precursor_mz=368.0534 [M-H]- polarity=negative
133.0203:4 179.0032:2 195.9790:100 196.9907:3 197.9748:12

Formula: C15H11ClF3N5O
Fragments: 195.9790 C6H2ClF3NO-
Smiles: n1nnc(Cn2cc(C(F)(F)F)cc(Cl)c2=O)n1Cc1ccccc1
Instrument: Bruker timsTOF Pro 2
Collision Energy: 40 eV
Ccs: 180.9
